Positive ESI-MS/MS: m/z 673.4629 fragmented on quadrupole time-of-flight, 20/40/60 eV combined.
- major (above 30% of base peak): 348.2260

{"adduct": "[2M+Na]+", "neutral_mass": "325.2365", "formula": "C17H31N3O3"}
